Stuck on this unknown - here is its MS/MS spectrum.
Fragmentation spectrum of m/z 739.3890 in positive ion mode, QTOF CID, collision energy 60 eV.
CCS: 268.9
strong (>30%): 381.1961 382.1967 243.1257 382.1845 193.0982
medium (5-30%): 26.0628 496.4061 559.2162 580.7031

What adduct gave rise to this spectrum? [2M+Na]+. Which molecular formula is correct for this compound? C19H26N4O3. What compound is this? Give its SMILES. Cc1cc(C)cc(OCC(=O)NCC2CC(c3nncn3C)CC2O)c1.
